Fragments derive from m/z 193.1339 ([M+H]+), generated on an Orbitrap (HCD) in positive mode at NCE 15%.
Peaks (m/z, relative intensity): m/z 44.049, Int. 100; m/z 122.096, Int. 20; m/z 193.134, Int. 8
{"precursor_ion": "C11H17N2O+", "formula": "C11H16N2O", "class": "Benzene and substituted derivatives / Xylenes", "smiles": "Cc1cccc(C)c1NC(=O)C(C)N", "name": "tocainide"}
